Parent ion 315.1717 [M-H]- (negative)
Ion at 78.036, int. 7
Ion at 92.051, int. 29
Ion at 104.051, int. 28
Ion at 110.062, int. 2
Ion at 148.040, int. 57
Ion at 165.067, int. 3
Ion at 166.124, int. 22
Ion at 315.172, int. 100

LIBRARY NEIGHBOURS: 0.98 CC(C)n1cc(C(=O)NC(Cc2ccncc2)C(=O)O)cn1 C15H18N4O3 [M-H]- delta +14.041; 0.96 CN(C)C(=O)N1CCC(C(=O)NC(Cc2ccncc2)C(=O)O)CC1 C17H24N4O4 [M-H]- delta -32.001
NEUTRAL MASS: 316.1787
FORMULA: C18H24N2O3
FRAGMENTS: 166.124 C10H16NO-; 148.040 C8H6NO2-; 104.051 C7H6N-; 92.051 C6H6N-; 78.036 C5H4N-
SMILES: CC(C)=CC1C(C(=O)NC(Cc2ccncc2)C(=O)O)C1(C)C
INSTRUMENT: Bruker timsTOF Pro 2
COLLISION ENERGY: stepped 20/40/60 eV
CCS: 183.8
